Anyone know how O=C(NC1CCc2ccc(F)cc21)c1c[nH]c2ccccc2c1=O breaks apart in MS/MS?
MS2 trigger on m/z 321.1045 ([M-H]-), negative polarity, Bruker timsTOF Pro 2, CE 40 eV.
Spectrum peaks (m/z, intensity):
Product m/z, I
115.0427, 2
143.0380, 12
144.0457, 100
169.0404, 6
172.0401, 3
187.0517, 15
321.1061, 28
Ion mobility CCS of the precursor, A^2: 178.1
